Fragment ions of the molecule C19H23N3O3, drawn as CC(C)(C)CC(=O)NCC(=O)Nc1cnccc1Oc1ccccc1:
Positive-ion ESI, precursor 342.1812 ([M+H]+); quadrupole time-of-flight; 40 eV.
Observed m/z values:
MZ|Height
187.0872|100
244.1084|60
199.0871|31
99.0804|11
150.0665|11
71.0852|2
121.0401|2
227.0806|2
CCS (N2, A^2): 186.1
